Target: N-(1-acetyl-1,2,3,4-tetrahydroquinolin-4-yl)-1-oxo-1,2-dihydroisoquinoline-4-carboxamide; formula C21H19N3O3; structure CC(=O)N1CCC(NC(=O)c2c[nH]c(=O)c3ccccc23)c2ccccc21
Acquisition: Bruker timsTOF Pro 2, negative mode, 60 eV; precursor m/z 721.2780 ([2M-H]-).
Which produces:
     mass abundance
 144.0453      0.41
 187.0516      0.73
 318.1261      0.62
 360.1367      1.00
Collision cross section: 271.8
